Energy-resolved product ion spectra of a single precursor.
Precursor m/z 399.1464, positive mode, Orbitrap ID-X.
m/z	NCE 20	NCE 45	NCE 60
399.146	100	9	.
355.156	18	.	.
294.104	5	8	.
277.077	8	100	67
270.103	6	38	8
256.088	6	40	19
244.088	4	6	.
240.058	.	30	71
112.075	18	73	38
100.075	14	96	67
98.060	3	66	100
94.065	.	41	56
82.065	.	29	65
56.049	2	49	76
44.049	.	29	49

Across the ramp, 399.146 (C20H20FN4O4+) is the base peak at the low end and 98.060 (C5H8NO+) at the high end.
1. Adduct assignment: [M+H]+
2. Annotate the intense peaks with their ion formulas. 355.156 C19H20FN4O2+, 277.077 C17H10FN2O+, 270.103 C15H13FN3O+, 256.088 C14H11FN3O+, 240.058 C13H7FN3O+, 112.075 C6H10NO+, 100.075 C5H10NO+, 98.060 C5H8NO+
3. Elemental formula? C20H19FN4O4
4. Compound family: Quinolines and derivatives / Quinoline carboxylic acids
5. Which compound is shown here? Finafloxacin
6. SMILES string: N#Cc1c(N2CC3NCCOC3C2)c(F)cc2c(=O)c(C(=O)O)cn(C3CC3)c12
